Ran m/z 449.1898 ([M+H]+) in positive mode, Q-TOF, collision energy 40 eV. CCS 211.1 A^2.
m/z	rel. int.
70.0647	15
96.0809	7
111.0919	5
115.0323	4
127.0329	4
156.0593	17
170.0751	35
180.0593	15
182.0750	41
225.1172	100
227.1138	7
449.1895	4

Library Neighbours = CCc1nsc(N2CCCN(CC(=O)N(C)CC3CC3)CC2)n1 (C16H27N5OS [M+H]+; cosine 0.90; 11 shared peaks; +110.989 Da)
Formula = C21H29ClN6OS
Fragments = 225.1172 C10H17N4S+; 182.0750 C8H12N3S+; 180.0593 C8H10N3S+; 170.0751 C7H12N3S+; 156.0593 C6H10N3S+; 111.0919 C6H11N2+; 96.0809 C6H10N+; 70.0647 C4H8N+
Smiles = s1nc(CC)nc1N1CCCN(CC(=O)N2CCN(c3cccc(Cl)c3)CC2)CC1
